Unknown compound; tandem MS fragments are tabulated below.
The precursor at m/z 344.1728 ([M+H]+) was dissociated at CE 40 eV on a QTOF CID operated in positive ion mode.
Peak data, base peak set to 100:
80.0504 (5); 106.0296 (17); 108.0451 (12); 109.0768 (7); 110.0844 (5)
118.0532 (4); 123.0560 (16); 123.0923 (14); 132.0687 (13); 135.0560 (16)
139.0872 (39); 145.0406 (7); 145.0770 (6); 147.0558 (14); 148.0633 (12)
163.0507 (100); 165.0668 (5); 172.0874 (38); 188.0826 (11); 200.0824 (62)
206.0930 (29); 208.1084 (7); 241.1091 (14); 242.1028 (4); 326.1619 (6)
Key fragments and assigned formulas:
206.0930 C10H12N3O2+, 200.0824 C11H10N3O+, 172.0874 C10H10N3+, 163.0507 C8H7N2O2+, 139.0872 C7H11N2O+
What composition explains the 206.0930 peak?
C10H12N3O2+
Identify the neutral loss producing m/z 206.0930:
C7H10N2O
Suggest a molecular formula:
C17H21N5O3
RDBE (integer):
10
Putative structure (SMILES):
CNC(=O)c1ccc(C(=O)N2CCOCC2c2c(C)n[nH]c2C)cn1
